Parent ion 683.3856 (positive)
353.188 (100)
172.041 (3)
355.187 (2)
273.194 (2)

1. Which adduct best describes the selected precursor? [2M+Na]+
2. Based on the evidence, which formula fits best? C16H30N2O3S
3. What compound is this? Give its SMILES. CCC1(CC)CCC(NC(=O)N2CCC(S(C)(=O)=O)C2)CC1
4. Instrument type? Bruker timsTOF Pro 2
5. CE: 60 eV
6. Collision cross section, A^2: 261.6
